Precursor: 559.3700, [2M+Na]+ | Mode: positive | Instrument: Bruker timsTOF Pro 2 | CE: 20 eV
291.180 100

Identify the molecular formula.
C13H24N4O2
PRECURSOR_FORMULA:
C26H48N8NaO4+
